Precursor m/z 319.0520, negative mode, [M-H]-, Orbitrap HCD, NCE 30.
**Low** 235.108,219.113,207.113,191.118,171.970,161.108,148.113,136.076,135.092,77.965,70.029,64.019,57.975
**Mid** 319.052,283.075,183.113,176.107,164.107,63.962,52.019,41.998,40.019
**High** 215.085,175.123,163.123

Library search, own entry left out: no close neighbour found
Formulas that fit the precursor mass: C9H19F2N2O2PS2 (-0.3 ppm), C10H13FN4O5S (+0.6 ppm), C12H17ClN2O4S (-1.5 ppm), C13H12N4O4S (+4.2 ppm); 48 CHNOPSFCl formulas within 5 ppm
Anyone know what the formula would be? C12H17ClN2O4S
Interpreted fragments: 283.075 C12H15N2O4S-, 176.107 C11H14NO-, 52.019 C3H2N-, 41.998 CNO-, 40.019 C2H2N-
Which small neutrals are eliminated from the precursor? ClH (hydrogen chloride) to 283.075
In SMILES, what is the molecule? CCC1CCCN(C(=O)c2cc(S(N)(=O)=O)oc2Cl)C1
